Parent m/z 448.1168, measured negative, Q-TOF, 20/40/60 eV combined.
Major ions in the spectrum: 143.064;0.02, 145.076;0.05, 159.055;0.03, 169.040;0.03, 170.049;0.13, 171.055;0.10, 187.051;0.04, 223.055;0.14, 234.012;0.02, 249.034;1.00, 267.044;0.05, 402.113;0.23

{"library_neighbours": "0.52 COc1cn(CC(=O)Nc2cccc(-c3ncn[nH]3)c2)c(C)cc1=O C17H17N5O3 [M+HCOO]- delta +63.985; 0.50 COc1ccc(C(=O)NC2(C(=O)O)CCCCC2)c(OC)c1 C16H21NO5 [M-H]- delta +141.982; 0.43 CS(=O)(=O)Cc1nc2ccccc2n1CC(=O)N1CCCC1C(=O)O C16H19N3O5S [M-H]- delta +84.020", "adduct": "[M+HCOO]-", "candidate_formulas": "C17H23FNO7P (-2.5 ppm), C19H21N3O5S (-4.0 ppm), C20H19F2N3O2S (+4.9 ppm); 159 CHNOPSFCl formulas within 10 ppm", "formula": "C19H21N3O5S", "rdbe": "11", "groups": "amide, sulfone, benzene ring, morpholine, furan, imidazole", "smiles": "CS(=O)(=O)Cc1nc2ccccc2n1CC(=O)N1CCOCC1c1ccco1", "name": "1-[3-(furan-2-yl)morpholin-4-yl]-2-[2-(methanesulfonylmethyl)-1H-1,3-benzodiazol-1-yl]ethan-1-one"}
